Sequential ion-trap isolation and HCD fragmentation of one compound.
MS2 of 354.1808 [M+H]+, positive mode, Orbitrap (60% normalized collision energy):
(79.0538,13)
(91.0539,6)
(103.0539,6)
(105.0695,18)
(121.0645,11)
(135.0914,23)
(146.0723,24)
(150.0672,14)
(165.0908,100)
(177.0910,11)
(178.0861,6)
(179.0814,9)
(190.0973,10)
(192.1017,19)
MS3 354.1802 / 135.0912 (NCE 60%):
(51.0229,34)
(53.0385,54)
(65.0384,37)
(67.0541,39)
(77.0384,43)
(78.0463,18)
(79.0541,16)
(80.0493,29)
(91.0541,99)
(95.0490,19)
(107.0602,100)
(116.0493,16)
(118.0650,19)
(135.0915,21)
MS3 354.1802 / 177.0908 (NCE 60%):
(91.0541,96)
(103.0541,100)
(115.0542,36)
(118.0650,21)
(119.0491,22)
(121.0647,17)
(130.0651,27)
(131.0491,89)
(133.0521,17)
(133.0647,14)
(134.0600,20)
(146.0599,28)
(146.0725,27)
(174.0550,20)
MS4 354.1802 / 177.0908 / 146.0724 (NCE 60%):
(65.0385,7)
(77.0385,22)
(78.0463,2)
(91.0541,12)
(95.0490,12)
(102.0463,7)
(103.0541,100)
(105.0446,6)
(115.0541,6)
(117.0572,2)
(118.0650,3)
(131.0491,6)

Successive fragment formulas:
C20H24N3O3+, minus C12H13NO3 gives C8H11N2+
C20H24N3O3+, minus C9H11N3O gives C11H13O2+, minus CH3O gives C10H10O+
1. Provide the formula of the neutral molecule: C20H23N3O3
2. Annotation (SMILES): COc1cc2c(cc1OC)CN(C(=O)c1cc3c(nn1)CCCC3)CC2
